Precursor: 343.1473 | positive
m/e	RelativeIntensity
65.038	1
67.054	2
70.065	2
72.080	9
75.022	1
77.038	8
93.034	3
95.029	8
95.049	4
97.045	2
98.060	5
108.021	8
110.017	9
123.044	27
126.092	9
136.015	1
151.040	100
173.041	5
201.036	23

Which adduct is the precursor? [M+H]+. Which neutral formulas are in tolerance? C14H25F2O5P (-2.2 ppm), C16H20F2N2O4 (+2.7 ppm), C11H21ClF2N6O2 (+5.2 ppm), C13H20FN6O2P (+9.0 ppm), C14H28ClFN2S2 (+9.9 ppm); 66 CHNOPSFCl formulas within 10 ppm. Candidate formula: C16H20F2N2O4. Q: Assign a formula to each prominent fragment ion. 201.036 C9H7F2O3+, 126.092 C7H12NO+, 123.044 C7H7O2+, 77.038 C6H5+, 72.080 C4H10N+. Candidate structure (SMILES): COc1cc(C(=O)NCCC(=O)N2CCCC2)ccc1OC(F)F. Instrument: Bruker timsTOF Pro 2. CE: 60 eV. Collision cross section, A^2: 184.8.
